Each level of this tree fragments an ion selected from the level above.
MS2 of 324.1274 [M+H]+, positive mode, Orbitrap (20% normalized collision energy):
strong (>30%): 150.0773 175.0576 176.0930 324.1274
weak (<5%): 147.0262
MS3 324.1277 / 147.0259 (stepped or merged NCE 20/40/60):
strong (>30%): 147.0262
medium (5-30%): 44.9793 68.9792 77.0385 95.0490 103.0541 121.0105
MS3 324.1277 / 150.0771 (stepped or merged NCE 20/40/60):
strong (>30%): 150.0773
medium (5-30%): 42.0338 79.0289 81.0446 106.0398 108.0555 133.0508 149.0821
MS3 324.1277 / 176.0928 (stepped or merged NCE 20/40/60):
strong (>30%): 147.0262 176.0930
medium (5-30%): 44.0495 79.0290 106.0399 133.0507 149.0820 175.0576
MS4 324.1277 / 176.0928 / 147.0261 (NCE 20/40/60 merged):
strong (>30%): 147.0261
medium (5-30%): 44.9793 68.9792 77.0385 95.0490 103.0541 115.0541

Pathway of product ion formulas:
C17H18N5S+, minus C8H11N5 gives C9H7S+
C17H18N5S+, minus C11H10S gives C6H8N5+
C17H18N5S+, minus C9H8S gives C8H10N5+
{"formula": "C17H17N5S", "smiles": "CC(Cc1csc2ccccc12)Nc1ncnc2c1ncn2C"}
